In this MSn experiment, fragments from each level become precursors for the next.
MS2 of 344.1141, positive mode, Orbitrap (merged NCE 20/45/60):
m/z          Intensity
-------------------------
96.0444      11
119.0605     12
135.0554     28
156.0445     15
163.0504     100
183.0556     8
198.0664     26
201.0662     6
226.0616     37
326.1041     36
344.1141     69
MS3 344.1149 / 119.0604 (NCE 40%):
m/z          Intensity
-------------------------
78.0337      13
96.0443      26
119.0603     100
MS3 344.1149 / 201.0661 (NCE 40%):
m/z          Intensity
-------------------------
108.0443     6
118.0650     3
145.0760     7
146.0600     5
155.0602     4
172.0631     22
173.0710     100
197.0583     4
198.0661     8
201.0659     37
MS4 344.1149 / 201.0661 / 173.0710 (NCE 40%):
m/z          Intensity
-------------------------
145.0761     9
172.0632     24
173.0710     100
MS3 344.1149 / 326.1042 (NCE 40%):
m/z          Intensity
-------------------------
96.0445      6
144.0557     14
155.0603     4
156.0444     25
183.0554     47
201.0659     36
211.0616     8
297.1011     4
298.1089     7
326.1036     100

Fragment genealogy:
C19H14N5O2+, minus C12H7N3O2 gives C7H7N2+
C19H14N5O2+, minus H2O gives C19H12N5O+
Adduct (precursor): [M+H]+. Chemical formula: C19H13N5O2. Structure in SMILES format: O=C(Nc1ccc2nc(-c3ccco3)[nH]c2c1)c1cccn2ccnc12.
